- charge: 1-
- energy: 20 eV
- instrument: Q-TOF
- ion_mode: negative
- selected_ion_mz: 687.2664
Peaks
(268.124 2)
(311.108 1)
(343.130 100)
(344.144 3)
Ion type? [2M-H]-
Formula: C18H20N2O5
Formula, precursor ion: C36H39N4O10-
